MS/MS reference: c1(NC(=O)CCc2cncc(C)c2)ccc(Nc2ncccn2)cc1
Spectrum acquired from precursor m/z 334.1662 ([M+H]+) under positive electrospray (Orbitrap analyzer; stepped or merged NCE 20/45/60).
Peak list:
334.166	100
148.076	66
187.098	44
120.081	41
107.073	16
106.065	12
108.068	11
185.082	10
